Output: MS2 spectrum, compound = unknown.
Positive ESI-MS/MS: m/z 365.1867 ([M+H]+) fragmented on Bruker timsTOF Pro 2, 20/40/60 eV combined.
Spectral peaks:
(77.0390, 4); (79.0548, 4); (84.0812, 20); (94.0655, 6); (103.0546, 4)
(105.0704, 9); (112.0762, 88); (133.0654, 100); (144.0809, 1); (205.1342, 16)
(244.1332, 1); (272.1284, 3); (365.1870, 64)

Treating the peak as [M+H]+ leaves a neutral of 365.1867 - 1.0073 = 364.1794 Da.
A 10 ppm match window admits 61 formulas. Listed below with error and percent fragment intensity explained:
C19H25FN2O4 -1.1 ppm, 100%
C22H24N2O3 +2.0 ppm, 100%
C12H22F2N8O3 +3.1 ppm, 100%
Tie-break: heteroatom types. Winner C22H24N2O3 (+2.0 ppm, RDBE 12); runner-up C19H25FN2O4 needs more element kinds.
Sub-formulas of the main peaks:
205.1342 C12H17N2O+, loss of C10H8O2
133.0654 C9H9O+, loss of C13H16N2O2
112.0762 C6H10NO+, loss of C16H15NO2
105.0704 C8H9+, loss of C14H16N2O3
94.0655 C6H8N+, loss of C16H17NO3
84.0812 C5H10N+, loss of C17H15NO3; tetrahydropyridinium (piperidine type)
79.0548 C6H7+, loss of C16H18N2O3
Structure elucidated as c1cccc(NC(=O)C2CCN(C(=O)Cc3ccc4c(c3)CCO4)CC2)c1; its formula is C22H24N2O3.
